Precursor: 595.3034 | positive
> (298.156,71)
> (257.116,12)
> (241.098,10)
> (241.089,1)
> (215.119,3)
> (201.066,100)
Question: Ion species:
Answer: [2M+H]+
Question: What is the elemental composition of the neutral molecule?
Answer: C17H19N3O2
Question: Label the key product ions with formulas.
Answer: 298.156 C17H20N3O2+, 241.098 C14H13N2O2+, 201.066 C11H9N2O2+
Question: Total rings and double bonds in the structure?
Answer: 10
Question: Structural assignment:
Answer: C=CCN(CC=C)C(=O)c1cccc(-n2c(C)c[nH]c2=O)c1
Question: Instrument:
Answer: Bruker timsTOF Pro 2
Question: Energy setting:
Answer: 40 eV
Question: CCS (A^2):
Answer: 247.2
